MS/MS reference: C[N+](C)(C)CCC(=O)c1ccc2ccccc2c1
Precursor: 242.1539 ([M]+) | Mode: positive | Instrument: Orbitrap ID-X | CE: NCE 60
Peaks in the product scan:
117.070:2
127.054:7 C10H7+
145.065:78
153.070:8 C12H9+
155.049:100 C11H7O+
